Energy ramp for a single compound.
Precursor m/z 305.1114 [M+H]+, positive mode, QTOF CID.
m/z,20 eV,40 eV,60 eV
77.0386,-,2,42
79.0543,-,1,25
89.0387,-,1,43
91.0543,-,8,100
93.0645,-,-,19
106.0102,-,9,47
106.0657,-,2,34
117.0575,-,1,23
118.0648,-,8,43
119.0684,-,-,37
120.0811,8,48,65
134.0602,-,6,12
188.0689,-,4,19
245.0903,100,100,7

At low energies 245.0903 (C11H12F3N2O+) dominates the spectrum; 91.0543 (C7H7+) does so at high energies.
Q: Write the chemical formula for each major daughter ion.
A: 245.0903 C11H12F3N2O+; 188.0689 C9H9F3N+; 134.0602 C8H8NO+; 120.0811 C8H10N+; 118.0648 C8H8N+; 117.0575 C8H7N+; 106.0657 C7H8N+; 106.0102 C3H2F2NO+
Q: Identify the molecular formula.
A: C13H15F3N2O3
Q: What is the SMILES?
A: C(=O)(CNc1cc(C(=O)NCC(F)(F)F)ccc1C)OC
